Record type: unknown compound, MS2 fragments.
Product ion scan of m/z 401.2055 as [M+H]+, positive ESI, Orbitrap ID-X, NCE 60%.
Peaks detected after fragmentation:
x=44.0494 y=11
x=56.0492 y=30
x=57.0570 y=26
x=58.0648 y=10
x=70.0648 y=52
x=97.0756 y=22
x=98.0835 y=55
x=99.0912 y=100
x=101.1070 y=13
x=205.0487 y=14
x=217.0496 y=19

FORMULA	C22H28N2O5
SMILES	Cc1cc(=O)oc2c3c(cc(OCC(=O)N4CCN(C)CC4)c12)OC(C)(C)CC3
